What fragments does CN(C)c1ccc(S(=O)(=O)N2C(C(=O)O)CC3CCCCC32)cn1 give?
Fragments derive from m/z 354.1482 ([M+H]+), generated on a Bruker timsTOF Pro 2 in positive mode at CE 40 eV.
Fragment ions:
80.049|7 (C5H6N+)
94.065|32 (C6H8N+)
108.068|11 (C6H8N2+)
109.076|10 (C6H9N2+)
121.077|79 (C7H9N2+)
122.084|49 (C7H10N2+)
122.097|10 (C8H12N+)
123.091|31 (C7H11N2+)
124.112|15 (C8H14N+)
137.071|100
139.087|54
168.103|19 (C9H14NO2+)
185.038|47
187.054|18
308.143|7 (C15H22N3O2S+)
354.149|12 (C16H24N3O4S+)
Ion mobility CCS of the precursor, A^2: 183.0
